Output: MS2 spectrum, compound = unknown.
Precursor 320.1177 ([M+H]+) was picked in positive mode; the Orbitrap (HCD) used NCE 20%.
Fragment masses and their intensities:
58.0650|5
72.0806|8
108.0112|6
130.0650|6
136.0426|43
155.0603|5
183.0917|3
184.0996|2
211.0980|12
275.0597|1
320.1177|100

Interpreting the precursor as [M+H]+ gives M = 320.1177 - 1.0073, i.e. 319.1104 Da.
5 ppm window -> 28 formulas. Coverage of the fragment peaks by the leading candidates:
C12H11F2N9 -0.4 ppm, 100%
C14H17N5O2S +0.4 ppm, 100%
C9H12F3N9O -4.0 ppm, 99%
C14H17N5O2S and C12H11F2N9 tie on the fragments. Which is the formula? C14H17N5O2S (+0.4 ppm, RDBE 9).
Key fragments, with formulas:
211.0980 C12H11N4+, loss of C2H7NO2S
136.0426 C4H10NO2S+, loss of C10H8N4
108.0112 C2H6NO2S+, loss of C12H12N4
Suggested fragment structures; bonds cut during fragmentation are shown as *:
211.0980 *CCn1cc(-c2ccc3[nH]ccc3c2)nn1
136.0426 *CCS(=O)(=O)N(C)C
108.0112 *S(=O)(=O)N(C)C
The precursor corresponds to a C14H17N5O2S species with structure CN(C)S(=O)(=O)CCn1cc(-c2ccc3[nH]ccc3c2)nn1.
